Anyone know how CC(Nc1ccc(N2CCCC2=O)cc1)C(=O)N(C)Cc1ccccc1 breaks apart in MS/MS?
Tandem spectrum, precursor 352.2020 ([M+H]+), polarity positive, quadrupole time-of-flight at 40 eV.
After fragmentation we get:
<pre>
203.119; 100,
91.054; 8,
176.095; 6,
121.077; 2,
186.092; 2
</pre>
